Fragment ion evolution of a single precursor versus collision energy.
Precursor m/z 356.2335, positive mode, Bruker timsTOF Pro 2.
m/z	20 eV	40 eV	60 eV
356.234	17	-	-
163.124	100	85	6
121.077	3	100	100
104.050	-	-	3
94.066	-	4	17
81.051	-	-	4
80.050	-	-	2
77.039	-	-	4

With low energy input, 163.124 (C10H15N2+) is the prominent product ion; with high energy input, 121.077 (C7H9N2+) is.
What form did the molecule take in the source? [M+H]+. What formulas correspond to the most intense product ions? 163.124 C10H15N2+; 121.077 C7H9N2+; 94.066 C6H8N+. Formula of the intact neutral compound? C21H29N3O2. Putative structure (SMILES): CC(C)Oc1cccc(CC(=O)NC2CCCc3cn(C(C)C)nc32)c1.
